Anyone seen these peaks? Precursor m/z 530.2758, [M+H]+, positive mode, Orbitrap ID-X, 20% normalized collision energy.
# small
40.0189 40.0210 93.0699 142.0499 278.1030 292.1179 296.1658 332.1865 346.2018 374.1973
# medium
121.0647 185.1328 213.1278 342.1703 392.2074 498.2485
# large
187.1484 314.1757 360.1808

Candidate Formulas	C27H39ClF3N3O2 (+0.4 ppm), C24H49Cl2N3OS2 (-1.7 ppm), C29H39NO8 (+1.8 ppm), C18H39N7O11 (-4.2 ppm), C28H42F3NOS2 (+4.8 ppm); 104 CHNOPSFCl formulas within 5 ppm
Formula	C29H39NO8
Smiles	C1(=O)C2=C(CN1C(CCC(=O)O)C(=O)O)C(OC)C(OC(=O)C=CC=CC=CC)C1C(C)(C)CCCC21C
